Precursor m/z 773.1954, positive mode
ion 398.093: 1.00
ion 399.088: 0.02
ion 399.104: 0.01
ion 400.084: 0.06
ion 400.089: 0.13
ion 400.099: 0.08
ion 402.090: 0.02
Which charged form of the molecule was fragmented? [2M+Na]+. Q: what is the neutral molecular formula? C15H22ClN3O4S. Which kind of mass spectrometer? Bruker timsTOF Pro 2. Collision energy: 20 eV. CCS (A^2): 272.4.
